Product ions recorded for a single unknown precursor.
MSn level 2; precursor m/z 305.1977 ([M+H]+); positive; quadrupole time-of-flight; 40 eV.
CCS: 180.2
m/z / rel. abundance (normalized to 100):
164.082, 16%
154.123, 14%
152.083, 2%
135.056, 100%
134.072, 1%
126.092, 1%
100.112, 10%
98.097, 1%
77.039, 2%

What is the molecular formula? C16H24N4O2. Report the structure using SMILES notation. CC1CCCCN1C(=O)CCNC(=O)c1cc(C2CC2)[nH]n1.
